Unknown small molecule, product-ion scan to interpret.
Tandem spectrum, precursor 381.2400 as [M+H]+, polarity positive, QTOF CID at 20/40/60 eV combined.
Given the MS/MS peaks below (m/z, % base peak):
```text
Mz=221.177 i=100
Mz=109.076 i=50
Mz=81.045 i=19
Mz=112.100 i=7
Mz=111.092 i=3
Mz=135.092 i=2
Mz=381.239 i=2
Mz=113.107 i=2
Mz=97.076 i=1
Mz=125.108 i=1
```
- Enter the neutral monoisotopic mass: 380.2325
- Parent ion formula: C21H29N6O+
- Which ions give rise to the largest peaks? 221.177 C12H21N4+; 112.100 C6H12N2+; 111.092 C6H11N2+; 109.076 C6H9N2+; 81.045 C4H5N2+
- Which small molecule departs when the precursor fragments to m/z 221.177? C9H8N2O
- MolecularFormula: C21H28N6O
- Substructures: tertiary amine, benzene ring, piperazine, pyrazole
- SMILES: CCn1nccc1CN1CCN(C(C)c2nc(-c3ccc(C)cc3)no2)CC1
